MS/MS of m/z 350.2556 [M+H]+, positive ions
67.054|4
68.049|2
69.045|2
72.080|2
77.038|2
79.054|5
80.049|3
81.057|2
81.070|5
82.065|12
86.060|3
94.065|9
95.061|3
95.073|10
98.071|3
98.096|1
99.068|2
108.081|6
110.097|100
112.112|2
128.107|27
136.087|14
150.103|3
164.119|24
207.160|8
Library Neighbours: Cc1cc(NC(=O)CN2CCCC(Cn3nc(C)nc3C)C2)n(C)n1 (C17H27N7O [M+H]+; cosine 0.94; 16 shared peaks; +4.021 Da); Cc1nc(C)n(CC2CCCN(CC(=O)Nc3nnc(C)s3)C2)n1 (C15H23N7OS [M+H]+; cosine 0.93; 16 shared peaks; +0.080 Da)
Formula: C18H31N5O2
Precursor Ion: C18H32N5O2+
Rdbe: 6
Smiles: CCC1CN(C(=O)CN2CCCC(Cn3nc(C)nc3C)C2)CCO1
Instrument: Bruker timsTOF Pro 2
Collision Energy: 60 eV
Ccs: 188.6
